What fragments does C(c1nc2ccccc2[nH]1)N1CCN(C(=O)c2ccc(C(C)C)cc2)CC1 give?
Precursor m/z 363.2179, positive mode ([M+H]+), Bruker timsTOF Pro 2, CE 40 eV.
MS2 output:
mz, I, Annotation
245.165, 93, C15H21N2O+
190.123, 27, C12H16NO+
147.081, 999, C10H11O+
131.061, 94, C8H7N2+
119.086, 34, C9H11+
91.055, 32, C7H7+
Ion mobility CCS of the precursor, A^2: 194.9
